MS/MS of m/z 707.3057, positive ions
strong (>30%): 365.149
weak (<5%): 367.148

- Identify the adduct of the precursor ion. [2M+Na]+
- State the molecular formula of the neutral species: C19H22N2O4
- Instrument: Bruker timsTOF Pro 2
- Collision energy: stepped 20/40/60 eV
- Collision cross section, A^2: 255.9
